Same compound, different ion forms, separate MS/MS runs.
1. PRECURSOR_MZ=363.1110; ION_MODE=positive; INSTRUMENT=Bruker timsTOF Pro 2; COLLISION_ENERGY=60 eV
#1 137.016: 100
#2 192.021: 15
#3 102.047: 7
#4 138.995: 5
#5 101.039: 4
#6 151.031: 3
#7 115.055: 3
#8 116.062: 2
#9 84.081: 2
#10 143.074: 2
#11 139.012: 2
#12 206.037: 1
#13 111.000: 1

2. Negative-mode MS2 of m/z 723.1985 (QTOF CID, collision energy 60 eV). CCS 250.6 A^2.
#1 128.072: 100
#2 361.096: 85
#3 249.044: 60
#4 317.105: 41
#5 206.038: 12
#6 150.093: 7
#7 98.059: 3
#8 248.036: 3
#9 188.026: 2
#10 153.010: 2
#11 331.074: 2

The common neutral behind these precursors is 362.1037 from 363.1110 as [M+H]+, 362.1029 from 723.1985 as [2M-H]-.
Suggest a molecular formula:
C18H19ClN2O4
Which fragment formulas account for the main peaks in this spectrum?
from the [2M-H]- precursor, 361.096 C18H18ClN2O4-, 249.044 C12H10ClN2O2-, 206.038 C11H9ClNO-, 150.093 C9H12NO-, 128.072 C6H10NO2-
Compound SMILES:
CC1(C(=O)O)CCN(C(=O)CCc2ncc(-c3ccc(Cl)cc3)o2)C1
Title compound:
1-{3-[5-(4-chlorophenyl)-1,3-oxazol-2-yl]propanoyl}-3-methylpyrrolidine-3-carboxylic acid
